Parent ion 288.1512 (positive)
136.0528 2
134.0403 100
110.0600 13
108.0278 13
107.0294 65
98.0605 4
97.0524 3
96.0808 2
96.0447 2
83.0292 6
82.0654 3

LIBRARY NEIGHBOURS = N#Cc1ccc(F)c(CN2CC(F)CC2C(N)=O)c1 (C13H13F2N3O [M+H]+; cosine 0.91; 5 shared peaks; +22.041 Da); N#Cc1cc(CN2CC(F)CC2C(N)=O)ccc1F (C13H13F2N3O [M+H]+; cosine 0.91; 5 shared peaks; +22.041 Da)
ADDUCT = [M+H]+
FORMULA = C16H18FN3O
PRECURSOR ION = C16H19FN3O+
GROUPS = lactam, tertiary amine, nitrile, benzene ring, piperidine, aryl fluoride
SMILES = CN1CC2C(CCCN2Cc2ccc(F)cc2C#N)C1=O
INSTRUMENT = Bruker timsTOF Pro 2
COLLISION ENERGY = 60 eV
CCS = 162.5
